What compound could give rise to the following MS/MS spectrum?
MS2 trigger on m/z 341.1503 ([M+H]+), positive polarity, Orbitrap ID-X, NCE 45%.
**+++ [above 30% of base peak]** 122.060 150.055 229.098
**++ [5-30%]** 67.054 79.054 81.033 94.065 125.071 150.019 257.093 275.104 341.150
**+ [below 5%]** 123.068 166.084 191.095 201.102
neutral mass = 340.1423
precursor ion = C19H21N2O4+
fragments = 257.093 C14H13N2O3+, 229.098 C13H13N2O2+, 150.055 C8H8NO2+, 150.019 C7H4NO3+, 125.071 C6H9N2O+, 122.060 C7H8NO+, 94.065 C6H8N+, 67.054 C5H7+
formula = C19H20N2O4
rdbe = 11
groups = amide, benzene ring, pyridine
smiles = O=c1cc(C(=O)Nc2ccc3c(c2)OC2(CCCC2)O3)cc(CC)[nH]1
